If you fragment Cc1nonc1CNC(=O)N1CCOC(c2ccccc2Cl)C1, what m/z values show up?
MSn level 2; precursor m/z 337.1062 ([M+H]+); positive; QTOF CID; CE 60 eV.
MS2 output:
  m=130.066 i=100
  m=118.066 i=95
  m=125.016 i=91
  m=119.074 i=68
  m=144.082 i=54
  m=103.055 i=51
  m=91.055 i=46
  m=117.058 i=43
  m=143.073 i=31
  m=115.055 i=25
  m=128.063 i=22
  m=127.055 i=22
  m=154.042 i=20
  m=101.040 i=19
  m=153.035 i=15
  m=132.082 i=15
Collision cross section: 175.6
